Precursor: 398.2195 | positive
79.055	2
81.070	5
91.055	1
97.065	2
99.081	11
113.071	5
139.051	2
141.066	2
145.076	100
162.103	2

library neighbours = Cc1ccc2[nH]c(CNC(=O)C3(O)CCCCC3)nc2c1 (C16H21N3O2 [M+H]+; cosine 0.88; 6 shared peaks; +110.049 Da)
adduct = [M+H]+
formula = C21H27N5O3
fragments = 145.076 C9H9N2+; 99.081 C6H11O+; 81.070 C6H9+
smiles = c1(C(=O)NCc2ccc3cnn(C)c3c2)c(C)nn(C)c1OCC1CCCCO1
instrument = Bruker timsTOF Pro 2
collision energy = 40 eV
ccs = 194.3
